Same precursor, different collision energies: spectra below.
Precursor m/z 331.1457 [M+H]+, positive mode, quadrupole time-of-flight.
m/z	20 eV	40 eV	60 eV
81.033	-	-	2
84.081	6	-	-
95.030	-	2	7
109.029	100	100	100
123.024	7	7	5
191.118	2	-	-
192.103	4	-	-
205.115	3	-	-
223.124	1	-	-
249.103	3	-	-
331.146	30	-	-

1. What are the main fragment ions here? 109.029 C6H5O2+
2. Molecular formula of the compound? C18H19FN2O3
3. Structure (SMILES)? Cc1occc1C(=O)N1CCC(NC(=O)c2ccc(F)cc2)CC1
